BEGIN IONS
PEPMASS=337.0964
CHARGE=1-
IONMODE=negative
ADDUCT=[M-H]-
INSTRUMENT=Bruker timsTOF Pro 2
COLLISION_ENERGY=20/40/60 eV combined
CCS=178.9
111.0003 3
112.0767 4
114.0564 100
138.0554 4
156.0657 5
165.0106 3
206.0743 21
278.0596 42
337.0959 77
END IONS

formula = C16H19ClN2O4
smiles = O=C(O)C1CCCN1C(=O)CC(NC(C)=O)c1ccc(Cl)cc1
name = (2R)-1-[3-(4-chlorophenyl)-3-acetamidopropanoyl]pyrrolidine-2-carboxylic acid
